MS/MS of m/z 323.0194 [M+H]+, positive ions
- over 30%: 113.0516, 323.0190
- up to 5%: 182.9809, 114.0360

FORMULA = C14H12BrFN2O
SMILES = Cc1cc(Br)ccc1CC(=O)Nc1ccncc1F
INSTRUMENT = Bruker timsTOF Pro 2
COLLISION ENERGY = 20 eV
CCS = 167.9
